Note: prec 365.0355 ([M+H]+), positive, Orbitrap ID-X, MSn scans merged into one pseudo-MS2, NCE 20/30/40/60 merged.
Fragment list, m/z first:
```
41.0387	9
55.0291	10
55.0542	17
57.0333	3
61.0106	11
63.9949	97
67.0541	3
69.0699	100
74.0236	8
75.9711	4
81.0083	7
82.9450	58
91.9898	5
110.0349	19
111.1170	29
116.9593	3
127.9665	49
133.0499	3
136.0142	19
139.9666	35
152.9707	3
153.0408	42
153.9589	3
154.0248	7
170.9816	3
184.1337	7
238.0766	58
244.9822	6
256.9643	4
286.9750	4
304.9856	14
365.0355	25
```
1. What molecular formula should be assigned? C12H20Cl4N2O2
2. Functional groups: amide, long alkyl chain
3. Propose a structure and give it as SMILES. O=C(NCCCCCCCCNC(=O)C(Cl)Cl)C(Cl)Cl
